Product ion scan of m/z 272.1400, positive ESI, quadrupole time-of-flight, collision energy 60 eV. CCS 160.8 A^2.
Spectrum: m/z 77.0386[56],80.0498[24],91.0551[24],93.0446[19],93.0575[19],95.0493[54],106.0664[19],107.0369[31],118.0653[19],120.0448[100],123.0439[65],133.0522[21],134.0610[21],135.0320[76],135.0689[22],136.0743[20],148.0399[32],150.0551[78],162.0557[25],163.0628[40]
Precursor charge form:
[M+H]+
Deduce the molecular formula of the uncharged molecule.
C15H17N3O2
Connectivity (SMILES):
COc1ccc2c(c1)N(Cc1cncnc1)CC(C)O2
